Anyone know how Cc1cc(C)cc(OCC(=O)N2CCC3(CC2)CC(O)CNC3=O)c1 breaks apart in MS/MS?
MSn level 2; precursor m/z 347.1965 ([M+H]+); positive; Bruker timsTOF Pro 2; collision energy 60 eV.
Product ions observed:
       MZ         I
  77.0386      0.39
  79.0544      0.45
  91.0546      0.26
  94.0652      0.23
 103.0546      0.29
 105.0704      1.00
 110.0604      0.23
 120.0812      0.77
 128.0711      0.72
 134.0970      0.36
 137.1076      0.24
 140.0707      0.17
 151.1236      0.15
 168.1029      0.19
 183.1134      0.18
 197.1286      0.22
Collision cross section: 190.2
